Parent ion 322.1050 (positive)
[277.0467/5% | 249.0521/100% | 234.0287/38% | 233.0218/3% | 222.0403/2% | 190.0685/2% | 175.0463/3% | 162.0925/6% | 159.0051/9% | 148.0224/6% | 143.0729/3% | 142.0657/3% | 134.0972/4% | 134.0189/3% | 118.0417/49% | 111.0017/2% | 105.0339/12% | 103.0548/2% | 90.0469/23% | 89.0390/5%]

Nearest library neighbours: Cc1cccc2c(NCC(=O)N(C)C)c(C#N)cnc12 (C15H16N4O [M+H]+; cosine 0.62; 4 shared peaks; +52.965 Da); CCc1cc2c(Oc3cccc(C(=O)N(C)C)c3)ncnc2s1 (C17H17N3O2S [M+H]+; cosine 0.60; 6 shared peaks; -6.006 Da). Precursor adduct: [M+H]+. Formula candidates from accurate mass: C15H19N3OS2 (+2.4 ppm), C17H20ClNOS (+7.2 ppm), C9H19ClF3N5S (-7.6 ppm); 63 CHNOPSFCl formulas within 10 ppm. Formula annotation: C15H19N3OS2. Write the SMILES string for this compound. CSc1sc(NC(=O)c2ccc(CN(C)C)cc2)nc1C. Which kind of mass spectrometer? Bruker timsTOF Pro 2. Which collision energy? 40 eV. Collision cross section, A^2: 187.8.
